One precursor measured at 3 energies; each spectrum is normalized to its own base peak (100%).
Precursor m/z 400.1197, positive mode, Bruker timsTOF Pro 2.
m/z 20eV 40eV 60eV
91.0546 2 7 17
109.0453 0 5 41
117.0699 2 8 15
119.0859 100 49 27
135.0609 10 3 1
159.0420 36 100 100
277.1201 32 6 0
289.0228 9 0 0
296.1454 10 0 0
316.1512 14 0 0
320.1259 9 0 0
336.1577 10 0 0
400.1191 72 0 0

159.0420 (C8H6F3+) becomes the base peak at high energy, while 119.0859 (C9H11+) holds that role at low energy.
adduct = [M+H]+
fragments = 159.0420 C8H6F3+, 119.0859 C9H11+, 117.0699 C9H9+, 109.0453 C7H6F+, 91.0546 C7H7+
formula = C19H20F3NO3S
smiles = S(=O)(=O)(CC(=O)NCCc1ccccc1C)Cc1ccc(C(F)(F)F)cc1
